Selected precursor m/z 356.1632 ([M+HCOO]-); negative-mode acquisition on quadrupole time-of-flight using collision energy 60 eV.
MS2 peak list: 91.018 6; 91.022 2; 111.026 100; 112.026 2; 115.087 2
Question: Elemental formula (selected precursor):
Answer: C16H23FN3O5-
Question: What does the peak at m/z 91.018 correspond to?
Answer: C6H3O-
Question: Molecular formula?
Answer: C15H22FN3O3
Question: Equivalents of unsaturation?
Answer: 6
Question: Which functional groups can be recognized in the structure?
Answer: amide; urea; benzene ring; aryl fluoride
Question: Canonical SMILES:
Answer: CCNC(=O)C(C)NC(=O)NC(C)COc1ccc(F)cc1
